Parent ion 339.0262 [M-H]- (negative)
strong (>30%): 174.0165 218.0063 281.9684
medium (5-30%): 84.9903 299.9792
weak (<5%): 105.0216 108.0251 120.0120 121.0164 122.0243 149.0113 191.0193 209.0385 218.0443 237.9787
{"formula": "C11H11F3N2O5S", "fragments": "281.9684 C8H3F3NO5S-, 237.9787 C7H3F3NO3S-, 84.9903 CF3O-", "smiles": "O=C(O)c1ccc(OC(F)(F)F)c(NS(=O)(=O)N2CCC2)c1", "instrument": "Orbitrap ID-X", "collision_energy": "NCE 30%"}
